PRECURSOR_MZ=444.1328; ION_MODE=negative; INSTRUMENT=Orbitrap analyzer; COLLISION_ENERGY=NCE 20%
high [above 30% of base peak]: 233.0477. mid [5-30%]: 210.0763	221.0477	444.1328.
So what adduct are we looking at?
[M-H]-
Which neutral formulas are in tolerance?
C22H24ClN3O5 (-0.8 ppm), C15H27Cl2F2N7S (+1.6 ppm), C22H25FN3O2PS (+2.6 ppm), C19H24FNO10 (+3.7 ppm); 117 CHNOPSFCl formulas within 5 ppm
Identify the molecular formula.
C22H24ClN3O5
What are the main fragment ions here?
233.0477 C12H10ClN2O-, 221.0477 C11H10ClN2O-, 210.0763 C10H12NO4-
Proposed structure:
COc1cc(C(=O)N2CCC3(CC2)NC(=O)c2ccc(Cl)cc2N3)cc(OC)c1OC
Exam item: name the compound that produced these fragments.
7'-CHLORO-1-(3,4,5-TRIMETHOXYBENZOYL)-3',4'-DIHYDRO-1'H-SPIRO[PIPERIDINE-4,2'-QUINAZOLIN]-4'-ONE
